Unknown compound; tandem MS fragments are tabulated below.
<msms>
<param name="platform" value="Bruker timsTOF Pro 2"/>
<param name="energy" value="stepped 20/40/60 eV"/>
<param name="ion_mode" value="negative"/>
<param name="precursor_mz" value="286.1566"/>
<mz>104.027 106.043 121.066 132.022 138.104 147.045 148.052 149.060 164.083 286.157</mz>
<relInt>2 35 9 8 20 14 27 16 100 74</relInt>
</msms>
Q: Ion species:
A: [M-H]-
Q: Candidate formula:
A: C16H21N3O2
Q: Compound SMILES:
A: COc1cccc(CC(=O)Nc2cc(C(C)(C)C)n[nH]2)c1
